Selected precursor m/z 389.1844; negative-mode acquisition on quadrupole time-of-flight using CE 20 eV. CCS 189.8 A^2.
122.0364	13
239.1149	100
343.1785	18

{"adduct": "[M+HCOO]-", "candidate_formulas": "C15H25FN4O4 (+0.6 ppm), C11H30ClN6O2P (+1.6 ppm), C18H24N4O3 (+3.9 ppm); 42 CHNOPSFCl formulas within 10 ppm", "formula": "C18H24N4O3", "precursor_ion": "C19H25N4O5-", "fragments": "343.1785 C18H23N4O3-, 239.1149 C10H15N4O3-, 122.0364 C5H4N3O-", "smiles": "O=C(NCc1nccn1CCc1ccccc1)N1CC(O)CC1CO"}
